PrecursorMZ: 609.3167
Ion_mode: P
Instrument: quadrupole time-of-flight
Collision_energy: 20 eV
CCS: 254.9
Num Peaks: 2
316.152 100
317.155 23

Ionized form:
[2M+Na]+
Monoisotopic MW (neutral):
293.1627
Formula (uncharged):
C16H23NO4
Best-matching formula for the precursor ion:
C32H46N2NaO8+
Q: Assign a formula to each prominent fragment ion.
316.152 C16H23NNaO4+
